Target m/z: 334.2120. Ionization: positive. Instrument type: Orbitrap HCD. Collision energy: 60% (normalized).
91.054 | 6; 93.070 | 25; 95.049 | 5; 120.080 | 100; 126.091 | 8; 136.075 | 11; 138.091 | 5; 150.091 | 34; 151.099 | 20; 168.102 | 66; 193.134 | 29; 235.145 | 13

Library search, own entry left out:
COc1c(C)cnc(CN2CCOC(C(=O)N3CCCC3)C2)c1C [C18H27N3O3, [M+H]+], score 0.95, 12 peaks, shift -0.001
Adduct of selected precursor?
[M+NH4]+
Which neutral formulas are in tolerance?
C8H22F2N8O3 (-0.4 ppm), C14H28F3O2P (+0.9 ppm), C16H26F2N2S (-1.0 ppm), C18H24N2O3 (-1.6 ppm), C11H24N8OS (-3.8 ppm); 14 CHNOPSFCl formulas within 5 ppm
Based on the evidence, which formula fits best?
C18H24N2O3
Proposed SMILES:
COc1cc2c(cc1OC)CN(C1CCN(C3CC3)C1=O)CC2
